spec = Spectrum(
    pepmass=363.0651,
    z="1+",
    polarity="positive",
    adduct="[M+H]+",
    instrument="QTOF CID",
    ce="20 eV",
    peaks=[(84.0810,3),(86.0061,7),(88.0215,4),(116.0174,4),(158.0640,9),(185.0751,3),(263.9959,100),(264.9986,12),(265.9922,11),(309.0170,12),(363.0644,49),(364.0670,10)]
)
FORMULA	C14H16F2N2O3S2
SMILES	O=C(NCC1CC1)C1CSCN1S(=O)(=O)c1cc(F)cc(F)c1
